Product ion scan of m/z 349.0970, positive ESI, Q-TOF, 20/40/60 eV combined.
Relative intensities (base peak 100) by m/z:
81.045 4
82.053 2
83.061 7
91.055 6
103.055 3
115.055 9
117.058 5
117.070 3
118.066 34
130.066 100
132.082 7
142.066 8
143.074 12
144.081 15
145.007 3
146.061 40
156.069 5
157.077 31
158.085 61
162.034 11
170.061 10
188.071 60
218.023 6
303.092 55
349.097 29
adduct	[M+H]+
formula	C15H16N4O4S
smiles	c1(CC(NS(=O)(=O)c2ccnn2C)C(=O)O)c[nH]c2ccccc12
